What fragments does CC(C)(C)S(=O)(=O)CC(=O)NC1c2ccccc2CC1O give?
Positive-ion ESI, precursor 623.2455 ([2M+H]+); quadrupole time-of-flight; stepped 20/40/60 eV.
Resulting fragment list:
105.993 31
124.006 486 C2H6NO3S+
132.082 56 C9H10N+
133.065 392 C9H9O+
180.069 314 C6H14NO3S+
295.101 38 C15H19O4S+
312.127 999 C15H22NO4S+
